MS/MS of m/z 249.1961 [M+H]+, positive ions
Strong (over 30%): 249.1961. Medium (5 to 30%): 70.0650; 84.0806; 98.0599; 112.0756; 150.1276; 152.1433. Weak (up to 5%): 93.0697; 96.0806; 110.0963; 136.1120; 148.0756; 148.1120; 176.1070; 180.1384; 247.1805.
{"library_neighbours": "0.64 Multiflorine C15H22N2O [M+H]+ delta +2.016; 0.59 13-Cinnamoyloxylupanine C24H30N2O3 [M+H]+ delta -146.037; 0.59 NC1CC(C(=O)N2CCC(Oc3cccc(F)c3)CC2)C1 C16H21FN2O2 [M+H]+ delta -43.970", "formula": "C15H24N2O", "precursor_ion": "C15H25N2O+", "diagnostic_ions": "84.0806 = tetrahydropyridinium (piperidine type)", "class": "Lupin alkaloids / Matrine alkaloids", "np_class": "Alkaloids / Lysine alkaloids", "smiles": "C12C3CCCN1CCCC2C1CCCC(=O)N1C3", "name": "Sophoridine", "reported_from": "Sophora flavescens, Sophora alopecuroides, Sophora tonkinensis, Sophora pachycarpa and others", "instrument": "Orbitrap ID-X", "collision_energy": "NCE 60"}
